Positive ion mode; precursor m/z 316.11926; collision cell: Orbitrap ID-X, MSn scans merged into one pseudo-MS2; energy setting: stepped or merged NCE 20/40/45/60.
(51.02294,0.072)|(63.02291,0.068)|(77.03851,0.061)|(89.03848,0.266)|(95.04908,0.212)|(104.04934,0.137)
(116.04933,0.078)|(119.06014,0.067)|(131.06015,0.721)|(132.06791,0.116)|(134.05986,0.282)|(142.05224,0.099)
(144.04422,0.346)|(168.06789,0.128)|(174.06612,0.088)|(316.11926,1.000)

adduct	[M+H]+
formula	C18H13N5O
fragments	132.06791 C8H8N2+, 131.06015 C8H7N2+, 116.04933 C8H6N+
diagnostic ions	77.03851 = phenyl
smiles	n1cn(Cc2noc(-c3cccc4cc[nH]c34)n2)c2ccccc12
